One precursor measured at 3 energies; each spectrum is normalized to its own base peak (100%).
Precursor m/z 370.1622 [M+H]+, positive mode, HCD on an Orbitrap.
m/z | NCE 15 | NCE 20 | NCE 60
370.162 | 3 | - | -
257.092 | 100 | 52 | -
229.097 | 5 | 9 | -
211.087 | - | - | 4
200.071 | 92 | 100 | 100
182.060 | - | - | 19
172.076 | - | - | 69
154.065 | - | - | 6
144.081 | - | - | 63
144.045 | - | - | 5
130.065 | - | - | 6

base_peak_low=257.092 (C14H13N2O3+); base_peak_high=200.071 (C12H10NO2+)
Question: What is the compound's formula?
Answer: C17H19N7O3
Question: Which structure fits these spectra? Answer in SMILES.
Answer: CC12CCC(=O)N1c1ccccc1C(=O)N2CC(=O)NCCn1ncnn1
